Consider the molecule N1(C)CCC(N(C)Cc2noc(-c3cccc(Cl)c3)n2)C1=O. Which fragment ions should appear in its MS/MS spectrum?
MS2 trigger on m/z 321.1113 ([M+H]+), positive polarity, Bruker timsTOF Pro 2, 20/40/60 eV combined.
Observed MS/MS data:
141.103:100 113.108:29 72.081:8 98.060:4 70.066:4
